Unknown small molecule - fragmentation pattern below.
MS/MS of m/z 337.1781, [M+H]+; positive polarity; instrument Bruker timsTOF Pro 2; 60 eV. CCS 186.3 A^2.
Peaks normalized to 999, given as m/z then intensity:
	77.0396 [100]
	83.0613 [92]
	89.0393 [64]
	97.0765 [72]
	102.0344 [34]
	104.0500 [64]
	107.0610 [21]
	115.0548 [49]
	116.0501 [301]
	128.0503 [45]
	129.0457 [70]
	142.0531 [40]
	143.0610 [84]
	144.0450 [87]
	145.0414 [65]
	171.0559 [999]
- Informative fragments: 77.0396 = phenyl
- What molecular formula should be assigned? C18H20N6O
- Annotation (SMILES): Cn1ccnc1C1CNCCN1C(=O)c1cnn(-c2ccccc2)c1
